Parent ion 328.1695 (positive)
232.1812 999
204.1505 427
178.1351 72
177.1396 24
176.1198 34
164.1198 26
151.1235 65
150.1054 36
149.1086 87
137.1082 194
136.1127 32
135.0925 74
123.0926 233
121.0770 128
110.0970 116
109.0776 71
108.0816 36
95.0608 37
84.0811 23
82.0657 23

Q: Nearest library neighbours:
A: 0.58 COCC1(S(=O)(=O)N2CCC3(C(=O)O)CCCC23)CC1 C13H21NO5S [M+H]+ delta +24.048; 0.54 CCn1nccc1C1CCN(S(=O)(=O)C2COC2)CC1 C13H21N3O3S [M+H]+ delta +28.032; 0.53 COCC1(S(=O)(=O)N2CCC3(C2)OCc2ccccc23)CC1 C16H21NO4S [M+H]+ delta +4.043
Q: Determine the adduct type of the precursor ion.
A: [M+H]+
Q: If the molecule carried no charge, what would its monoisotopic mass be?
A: 327.1617
Q: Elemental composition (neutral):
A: C15H25N3O3S
Q: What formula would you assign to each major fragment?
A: 178.1351 C10H16N3+, 151.1235 C9H15N2+, 149.1086 C9H13N2+, 137.1082 C8H13N2+, 135.0925 C8H11N2+, 123.0926 C7H11N2+, 121.0770 C7H9N2+, 109.0776 C6H9N2+
Q: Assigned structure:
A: CCn1nccc1C1CCN(S(=O)(=O)C2(COC)CC2)CC1
Q: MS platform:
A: Bruker timsTOF Pro 2
Q: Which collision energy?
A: 40 eV
Q: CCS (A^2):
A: 178.6
